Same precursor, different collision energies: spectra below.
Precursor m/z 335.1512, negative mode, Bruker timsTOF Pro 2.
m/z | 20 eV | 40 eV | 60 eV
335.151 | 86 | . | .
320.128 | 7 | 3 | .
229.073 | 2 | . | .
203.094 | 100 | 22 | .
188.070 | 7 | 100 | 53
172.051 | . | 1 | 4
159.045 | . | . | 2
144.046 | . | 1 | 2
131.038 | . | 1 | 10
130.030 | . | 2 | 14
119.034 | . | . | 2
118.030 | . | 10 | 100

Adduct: [M-H]-
Formula: C19H20N4O2
Smiles: COc1ccc(-c2nc(CNC(=O)Cc3ccccc3C)n[nH]2)cc1
Name: N-{[5-(4-methoxyphenyl)-1H-1,2,4-triazol-3-yl]methyl}-2-(2-methylphenyl)acetamide
